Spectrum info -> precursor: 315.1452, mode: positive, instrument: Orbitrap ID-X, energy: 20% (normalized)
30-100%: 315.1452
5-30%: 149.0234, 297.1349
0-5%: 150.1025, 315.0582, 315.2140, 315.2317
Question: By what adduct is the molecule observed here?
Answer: [M+H]+
Question: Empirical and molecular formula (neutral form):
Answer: C16H18N4O3
Question: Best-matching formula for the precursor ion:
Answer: C16H19N4O3+
Question: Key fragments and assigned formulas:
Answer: 297.1349 C16H17N4O2+; 149.0234 C8H5O3+
Question: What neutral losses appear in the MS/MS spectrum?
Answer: H2O (water) to 297.1349
Question: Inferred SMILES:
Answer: Cc1cc(N(C)C)nc(CNC(=O)c2ccc3c(c2)OCO3)n1
